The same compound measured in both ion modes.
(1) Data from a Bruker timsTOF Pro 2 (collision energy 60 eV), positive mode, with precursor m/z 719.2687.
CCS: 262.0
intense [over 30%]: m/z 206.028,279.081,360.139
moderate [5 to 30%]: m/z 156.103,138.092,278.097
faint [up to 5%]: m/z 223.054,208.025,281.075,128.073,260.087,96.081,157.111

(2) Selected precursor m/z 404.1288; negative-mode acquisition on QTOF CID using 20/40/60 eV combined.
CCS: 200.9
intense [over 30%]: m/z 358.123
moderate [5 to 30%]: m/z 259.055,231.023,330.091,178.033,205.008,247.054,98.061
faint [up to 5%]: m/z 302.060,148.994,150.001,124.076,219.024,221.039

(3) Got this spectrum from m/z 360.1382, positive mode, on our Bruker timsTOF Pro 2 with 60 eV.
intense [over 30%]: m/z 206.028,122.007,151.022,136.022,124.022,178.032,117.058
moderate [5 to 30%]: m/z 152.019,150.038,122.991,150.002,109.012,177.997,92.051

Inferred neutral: 359.1307 from 719.2687 as [2M+H]+, 359.1306 from 404.1288 as [M+HCOO]-, 359.1309 from 360.1382 as [M+H]+
formula	C18H21N3O3S
fragments	from the [M+H]+ precursor, 206.028 C10H8NO2S+; 151.022 C8H7OS+; 136.022 C7H6NS+; 124.022 C6H6NS+; 122.007 C6H4NS+
smiles	O=C1CCSc2ccc(C(=O)N3CC(NC(=O)C4CCC4)C3)cc2N1
